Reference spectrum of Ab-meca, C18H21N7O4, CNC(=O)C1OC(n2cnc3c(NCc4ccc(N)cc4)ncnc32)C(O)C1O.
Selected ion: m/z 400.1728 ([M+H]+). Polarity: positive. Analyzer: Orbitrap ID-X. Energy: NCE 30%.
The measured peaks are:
strong (>30%): 106.065 [C7H8N+] 136.062 [C5H6N5+] 295.116 [C11H15N6O4+]
medium (5-30%): 85.028 [C4H5O2+] 241.120 [C12H13N6+] 264.074 [C10H10N5O4+]
weak (<5%): 148.062 [C6H6N5+] 160.061 [C6H10NO4+] 236.079 [C9H10N5O3+] 400.175 [C18H22N7O4+]
